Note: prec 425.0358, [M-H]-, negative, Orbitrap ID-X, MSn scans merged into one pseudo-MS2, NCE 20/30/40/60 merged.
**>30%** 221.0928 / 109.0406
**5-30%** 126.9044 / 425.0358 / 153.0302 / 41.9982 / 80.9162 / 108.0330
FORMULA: C17H19IN2O3
FRAGMENTS: 221.0928 C11H13N2O3-, 126.9044 I-, 109.0406 C5H5N2O-
SMILES: C1(C(=O)OC2CCCC2)=C(C)NC(=O)NC1c1cccc(I)c1
NAME: cyclopentyl 4-(3-iodophenyl)-6-methyl-2-oxo-1,2,3,4-tetrahydropyrimidine-5-carboxylate
